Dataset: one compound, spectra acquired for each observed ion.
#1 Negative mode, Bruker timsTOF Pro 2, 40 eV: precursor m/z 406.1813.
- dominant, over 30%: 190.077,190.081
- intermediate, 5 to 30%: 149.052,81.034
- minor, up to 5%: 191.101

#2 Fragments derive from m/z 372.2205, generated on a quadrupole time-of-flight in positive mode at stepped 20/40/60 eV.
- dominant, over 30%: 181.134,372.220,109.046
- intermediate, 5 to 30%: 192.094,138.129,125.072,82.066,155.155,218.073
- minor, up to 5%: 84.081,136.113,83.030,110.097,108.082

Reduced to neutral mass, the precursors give 371.2119 from 406.1813 as [M+Cl]-; 371.2132 from 372.2205 as [M+H]+.
formula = C20H26FN5O
fragments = from the [M+H]+ precursor, 192.094 C10H11FN3+; 181.134 C10H17N2O+; 138.129 C9H16N+; 125.072 C6H9N2O+; 109.046 C7H6F+
smiles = C1CN(CC(=C)C)CCC1NC(=O)Nc1ccnn1Cc1ccc(F)cc1
